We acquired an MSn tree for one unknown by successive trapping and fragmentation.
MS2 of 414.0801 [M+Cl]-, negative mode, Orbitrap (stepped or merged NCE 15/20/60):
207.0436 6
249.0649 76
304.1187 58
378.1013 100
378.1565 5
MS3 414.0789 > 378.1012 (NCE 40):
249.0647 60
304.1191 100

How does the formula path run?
C19H17ClN5O2S- -(ClH)-> C19H16N5O2S-
Q: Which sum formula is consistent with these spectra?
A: C19H17N5O2S
Q: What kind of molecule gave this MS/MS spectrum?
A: Pyridines and derivatives / Phenylpyridines
Q: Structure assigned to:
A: BAY 60-6583
Q: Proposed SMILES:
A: N#Cc1c(N)nc(SCC(N)=O)c(C#N)c1-c1ccc(OCC2CC2)cc1
